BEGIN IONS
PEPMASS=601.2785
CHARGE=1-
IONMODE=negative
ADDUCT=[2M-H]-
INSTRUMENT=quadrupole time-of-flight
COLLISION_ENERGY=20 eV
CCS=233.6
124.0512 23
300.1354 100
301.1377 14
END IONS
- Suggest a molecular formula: C16H19N3O3
- Which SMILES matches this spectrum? CCC(CNC(=O)c1cnn(C)c1)(C(=O)O)c1ccccc1
